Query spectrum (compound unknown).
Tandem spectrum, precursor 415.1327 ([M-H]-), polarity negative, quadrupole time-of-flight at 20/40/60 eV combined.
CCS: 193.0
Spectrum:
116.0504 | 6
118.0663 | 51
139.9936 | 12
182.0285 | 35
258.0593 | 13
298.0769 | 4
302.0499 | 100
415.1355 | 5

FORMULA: C21H24N2O5S
SMILES: CC(C)(C)NC(=O)COC(=O)c1cccc(S(=O)(=O)N2CCc3ccccc32)c1
NAME: (tert-butylcarbamoyl)methyl 3-(2,3-dihydro-1H-indole-1-sulfonyl)benzoate
